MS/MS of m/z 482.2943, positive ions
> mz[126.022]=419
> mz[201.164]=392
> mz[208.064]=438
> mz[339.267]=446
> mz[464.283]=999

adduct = [M+H-H2O]+
candidate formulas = C25H35F2N9 (-1.5 ppm), C26H45NO6S (+1.7 ppm), C19H39F6N5O3 (+3.8 ppm); 52 CHNOPSFCl formulas within 5 ppm
formula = C26H45NO6S
precursor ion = C26H44NO5S+
neutral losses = H2O (water) to 464.283
rdbe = 5
groups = amide, alcohol, sulfonic acid, steroid-type tetracycle
smiles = CC(CCC(=O)NCCS(=O)(=O)O)C1CCC2C3C(O)CC4CC(O)CCC4(C)C3CCC12C
instrument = Orbitrap ID-X
collision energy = 20% (normalized)
